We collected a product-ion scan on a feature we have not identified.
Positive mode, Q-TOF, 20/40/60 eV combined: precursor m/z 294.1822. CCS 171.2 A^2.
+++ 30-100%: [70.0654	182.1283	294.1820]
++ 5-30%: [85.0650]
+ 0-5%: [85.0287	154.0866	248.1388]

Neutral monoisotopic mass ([M+H]+): 294.1822 - 1.0073 = 293.1749 Da
10 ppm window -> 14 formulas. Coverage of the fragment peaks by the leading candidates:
C8H23N9OS +1.0 ppm, 100%
C13H28NO4P -2.3 ppm, 98%
C15H23N3O3 +3.3 ppm, 100%
C9H24N7O2P +6.9 ppm, 100%
C8H20FN9O2 +8.6 ppm, 100%
Candidate C15H23N3O3 preferred (+3.3 ppm, RDBE 6); candidates such as C8H23N9OS achieve the same coverage only with more heteroatom kinds.
Proposed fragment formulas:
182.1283 C9H16N3O+, loss of C6H8O2
85.0650 C5H9O+, loss of C10H15N3O2
85.0287 C4H5O2+, loss of C11H19N3O
70.0654 C4H8N+, loss of C11H16N2O3; pyrrolinium (proline/pyrrolidine immonium)
Product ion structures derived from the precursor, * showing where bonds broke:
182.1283 *N1CCCC1c1noc(C(C)C)n1
85.0650 *C1CC1OCC
85.0287 *OC1CC1C(*)=O
70.0654 *C1CCCN1*
On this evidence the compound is 3-[1-(2-ethoxycyclopropanecarbonyl)pyrrolidin-2-yl]-5-(propan-2-yl)-1,2,4-oxadiazole (C15H23N3O3), SMILES CCOC1CC1C(=O)N1CCCC1c1noc(C(C)C)n1.
